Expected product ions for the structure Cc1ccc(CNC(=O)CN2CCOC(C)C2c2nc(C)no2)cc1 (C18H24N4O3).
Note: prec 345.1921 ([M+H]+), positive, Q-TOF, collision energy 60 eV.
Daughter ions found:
(112.076 100) C6H10NO+; (105.071 25) C8H9+; (84.046 11) C4H6NO+; (99.069 7); (79.055 3) C6H7+; (103.055 3) C8H7+; (77.040 3) C6H5+
